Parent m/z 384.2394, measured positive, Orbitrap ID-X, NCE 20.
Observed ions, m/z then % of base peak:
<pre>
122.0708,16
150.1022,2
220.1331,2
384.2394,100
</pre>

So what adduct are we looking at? [M+H]+
What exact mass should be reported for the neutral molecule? 383.2321
Candidate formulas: C21H29N5O2 (0.0 ppm), C16H32F3N5S (-2.4 ppm), C15H35Cl2N7 (-2.5 ppm), C18H35F2NO3S (+4.1 ppm), C19H34N3O3P (-4.3 ppm); 17 CHNOPSFCl formulas within 5 ppm
Give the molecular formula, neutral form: C21H29N5O2
